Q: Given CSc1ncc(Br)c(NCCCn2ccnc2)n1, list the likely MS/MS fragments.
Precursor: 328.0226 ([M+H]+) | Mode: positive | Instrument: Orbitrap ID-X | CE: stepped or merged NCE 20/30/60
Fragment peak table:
131.9443/0.02 158.9552/0.03(C4H4BrN2+) 202.9274/0.16(C5H4BrN2S+) 231.9540/0.69(C6H7BrN3S+) 259.9850/1.00(C8H11BrN3S+) 328.0223/0.09(C11H15BrN5S+)
